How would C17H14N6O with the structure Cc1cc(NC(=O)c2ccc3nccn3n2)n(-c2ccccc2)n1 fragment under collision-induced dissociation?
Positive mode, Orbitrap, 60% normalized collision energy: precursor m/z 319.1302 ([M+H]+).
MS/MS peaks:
200.0816=100 "C11H10N3O+"
164.0453=19
159.0550=33
133.0758=17
132.0441=42
131.0601=77
130.0648=12
129.0445=16
120.0553=93 "C6H6N3+"
118.0397=34 "C6H4N3+"
117.0570=17
116.0492=14
104.0492=17
81.0445=13 "C4H5N2+"
42.0338=11
